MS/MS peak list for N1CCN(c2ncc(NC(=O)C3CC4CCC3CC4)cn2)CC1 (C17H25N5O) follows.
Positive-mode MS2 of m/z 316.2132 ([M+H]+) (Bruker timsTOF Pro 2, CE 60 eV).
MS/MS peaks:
67.055:7 69.045:2 83.061:4 84.056:2 94.040:2 95.060:2 96.056:2 109.102:9 110.072:28 111.070:5 120.056:2 135.067:2 137.083:100 138.067:3 163.098:5 273.171:9
